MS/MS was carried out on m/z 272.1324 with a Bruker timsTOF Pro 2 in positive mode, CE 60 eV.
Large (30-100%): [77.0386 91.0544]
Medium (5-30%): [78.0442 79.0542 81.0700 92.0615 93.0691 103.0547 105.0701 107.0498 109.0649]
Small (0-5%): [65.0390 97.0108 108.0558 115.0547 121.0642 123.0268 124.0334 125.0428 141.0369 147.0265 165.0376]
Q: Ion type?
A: [M+H]+
Q: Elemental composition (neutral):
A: C13H21NO3S
Q: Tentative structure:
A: c1(S(=O)(=O)N(C)C)cc(C)c(C)cc1OCCC
